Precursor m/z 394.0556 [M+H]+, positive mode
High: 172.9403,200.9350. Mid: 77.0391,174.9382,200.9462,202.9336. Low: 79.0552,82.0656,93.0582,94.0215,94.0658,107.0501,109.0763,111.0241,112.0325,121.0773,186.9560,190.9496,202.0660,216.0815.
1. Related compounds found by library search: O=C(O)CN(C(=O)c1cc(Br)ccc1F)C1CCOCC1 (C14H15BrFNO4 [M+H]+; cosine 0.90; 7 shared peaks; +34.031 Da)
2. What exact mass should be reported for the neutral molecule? 393.0488
3. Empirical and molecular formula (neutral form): C17H17BrFN3O2
4. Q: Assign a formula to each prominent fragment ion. 200.9350 C7H3BrFO+; 172.9403 C6H3BrF+; 94.0215 C6H3F+; 77.0391 C6H5+
5. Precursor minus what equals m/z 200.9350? C10H15N3O
6. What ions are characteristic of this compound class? 77.0391 = phenyl
7. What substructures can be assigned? amide, benzene ring, pyrrolidine, aryl fluoride, aryl bromide
8. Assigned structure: CCc1nnc(C23CCC2CCN3C(=O)c2cc(F)cc(Br)c2)o1
9. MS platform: Bruker timsTOF Pro 2
10. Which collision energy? 60 eV
11. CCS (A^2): 185.6
